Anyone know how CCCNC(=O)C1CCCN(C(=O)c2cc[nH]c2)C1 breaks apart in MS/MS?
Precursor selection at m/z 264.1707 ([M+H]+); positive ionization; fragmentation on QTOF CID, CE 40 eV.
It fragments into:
(84.0817) 40
(94.0296) 100
(112.0766) 34
(142.1236) 15
(153.1396) 21
(171.1500) 34
